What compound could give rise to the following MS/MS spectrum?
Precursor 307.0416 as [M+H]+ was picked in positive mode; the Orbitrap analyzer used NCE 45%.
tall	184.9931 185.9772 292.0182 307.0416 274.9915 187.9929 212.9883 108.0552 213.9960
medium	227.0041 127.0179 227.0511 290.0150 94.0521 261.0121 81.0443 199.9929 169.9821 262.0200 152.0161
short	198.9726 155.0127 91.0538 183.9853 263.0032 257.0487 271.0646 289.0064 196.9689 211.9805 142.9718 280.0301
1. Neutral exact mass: 306.0342
2. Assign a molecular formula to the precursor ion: C13H12ClN4OS+
3. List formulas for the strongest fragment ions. 292.0182 C12H9ClN4OS+; 274.9915 C12H6ClN3OS+; 227.0041 C9H8ClN2OS+; 213.9960 C8H7ClN2OS+; 212.9883 C8H6ClN2OS+; 185.9772 C7H5ClNOS+; 184.9931 C7H6ClN2S+; 108.0552 C5H6N3+
4. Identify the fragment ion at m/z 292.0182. C12H9ClN4OS+
5. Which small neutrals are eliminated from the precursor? CH3 (a methyl radical) to 292.0182
6. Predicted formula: C13H11ClN4OS
7. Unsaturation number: 10
8. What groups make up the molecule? methoxy, aniline nitrogen, benzene ring, thiazole, pyrimidine, aryl chloride
9. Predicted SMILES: COc1ccc(Cl)c2sc(NCc3ncccn3)nc12
